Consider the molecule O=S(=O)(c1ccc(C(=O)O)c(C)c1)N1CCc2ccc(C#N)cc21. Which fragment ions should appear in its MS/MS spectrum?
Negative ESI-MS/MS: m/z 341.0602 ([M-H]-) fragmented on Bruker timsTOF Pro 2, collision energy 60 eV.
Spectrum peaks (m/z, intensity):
MZ=90.048|INT=1.000
MZ=106.043|INT=0.025
MZ=116.051|INT=0.022
MZ=141.046|INT=0.515
MZ=143.061|INT=0.478
MZ=154.009|INT=0.247
Ion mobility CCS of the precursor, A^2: 179.4
